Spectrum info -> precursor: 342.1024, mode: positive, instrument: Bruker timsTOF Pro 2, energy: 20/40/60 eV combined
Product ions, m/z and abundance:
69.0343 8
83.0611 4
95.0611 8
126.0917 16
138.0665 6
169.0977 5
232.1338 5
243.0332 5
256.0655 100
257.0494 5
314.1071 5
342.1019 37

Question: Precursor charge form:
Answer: [M+H]+
Question: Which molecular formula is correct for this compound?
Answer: C15H17ClFN3O3
Question: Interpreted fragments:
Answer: 256.0655 C11H12ClFN3O+, 243.0332 C10H9ClFN2O2+, 138.0665 C6H8N3O+, 126.0917 C7H12NO+, 69.0343 C4H5O+
Question: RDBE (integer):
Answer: 8
Question: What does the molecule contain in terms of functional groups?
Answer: amide, lactam, benzene ring, piperazine, aryl fluoride, aryl chloride
Question: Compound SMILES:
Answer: CN1CCN(C(=O)C(=O)Nc2ccc(Cl)c(F)c2)C(C)(C)C1=O
